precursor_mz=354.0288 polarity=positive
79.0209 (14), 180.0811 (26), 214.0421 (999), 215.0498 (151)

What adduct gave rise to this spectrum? [M+H]+
Formula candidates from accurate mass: C7H8F5N5O4S (-0.5 ppm), C16H13Cl2NO4 (-1.8 ppm), C10H7F4N5O3S (+2.7 ppm), C10H10F3N5O2S2 (-3.6 ppm); 60 CHNOPSFCl formulas within 5 ppm
Determine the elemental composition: C16H13Cl2NO4
Q: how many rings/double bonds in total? 10
Class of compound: Benzenoids > Benzene and substituted derivatives > Halobenzenes
Detected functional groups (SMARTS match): carboxylic acid, ester, aniline nitrogen, benzene ring, aryl chloride
Predicted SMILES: c1ccc(Cl)c(Nc2ccccc2CC(=O)OCC(=O)O)c1Cl
Proposed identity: Aceclofenac
Instrument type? Orbitrap ID-X
Which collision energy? NCE 60
